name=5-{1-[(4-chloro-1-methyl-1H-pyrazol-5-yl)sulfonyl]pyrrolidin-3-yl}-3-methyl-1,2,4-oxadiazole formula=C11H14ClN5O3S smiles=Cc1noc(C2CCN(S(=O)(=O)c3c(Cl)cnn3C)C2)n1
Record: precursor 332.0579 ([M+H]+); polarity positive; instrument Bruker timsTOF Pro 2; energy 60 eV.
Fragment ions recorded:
68.050|79[C4H6N+] 69.035|5 69.059|4[C4H7N+] 73.980|77 80.038|100[C4H4N2+] 83.025|26[C3H3N2O+] 87.995|24 88.980|17 89.003|16 94.029|6[C5H4NO+] 96.045|9[C5H6NO+] 111.056|10[C5H7N2O+] 115.007|4 116.015|6[C4H6NOS+] 117.023|13 118.991|64 125.072|18[C6H9N2O+] 131.001|41 132.067|5
